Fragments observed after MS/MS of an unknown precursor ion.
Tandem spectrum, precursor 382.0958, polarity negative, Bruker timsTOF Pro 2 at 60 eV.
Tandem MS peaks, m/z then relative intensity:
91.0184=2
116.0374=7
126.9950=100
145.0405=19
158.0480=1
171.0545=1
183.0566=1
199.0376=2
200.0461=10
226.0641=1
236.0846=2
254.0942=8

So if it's [M-H]-, the molecule itself is 382.0958 + 1.0073 = 383.1031 Da.
The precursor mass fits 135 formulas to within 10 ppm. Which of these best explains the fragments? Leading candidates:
C18H14FN5O4 +0.2 ppm, 100%
C15H19Cl2N7O +0.7 ppm, 100%
C19H18N3O4P -1.1 ppm, 100%
C20H18ClN3O3 -1.5 ppm, 100%
C15H15F2N5O5 -2.7 ppm, 100%
Fragment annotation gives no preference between C20H18ClN3O3 and C18H14FN5O4; C20H18ClN3O3 is the formula (-1.5 ppm, RDBE 13).
Reading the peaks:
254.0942 C14H12N3O2-, loss of C6H5ClO
200.0461 C10H6N3O2-, loss of C10H11ClO
145.0405 C8H5N2O-, loss of C12H12ClNO2
126.9950 C6H4ClO-, loss of C14H13N3O2
Likely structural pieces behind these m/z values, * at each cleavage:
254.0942 *C1CCN(C(=O)c2n[nH]c3ccccc3c2=O)CC1
145.0405 *c1n[nH]c2ccccc2c1=O
126.9950 *Oc1ccccc1Cl
These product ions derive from O=C(c1n[nH]c2ccccc2c1=O)N1CCC(Oc2ccccc2Cl)CC1, molecular formula C20H18ClN3O3.
